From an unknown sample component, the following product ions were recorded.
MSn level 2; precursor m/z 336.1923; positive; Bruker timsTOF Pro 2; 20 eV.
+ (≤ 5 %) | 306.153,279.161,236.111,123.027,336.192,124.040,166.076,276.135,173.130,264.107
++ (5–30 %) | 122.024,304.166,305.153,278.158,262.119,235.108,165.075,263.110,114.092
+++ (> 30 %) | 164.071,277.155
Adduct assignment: [M+H]+
neutral_monoisotopic_mass: 335.1845
Molecular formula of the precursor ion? C17H26N3O4+
Fragmentation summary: 305.153 C16H21N2O4+; 304.166 C16H22N3O3+; 277.155 C15H21N2O3+; 164.071 C9H10NO2+; 122.024 C6H4NO2+
What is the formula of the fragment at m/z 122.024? C6H4NO2+
What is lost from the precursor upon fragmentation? CH5N (methylamine) to 305.153, CH4O (methanol) to 304.166
Neutral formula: C17H25N3O4
Rings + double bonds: 7
Functional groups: amide, methoxy, pyridine, pyrrolidine
Give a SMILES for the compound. CNC(=O)C1(COC)CCCN1C(=O)c1cccnc1OC(C)C
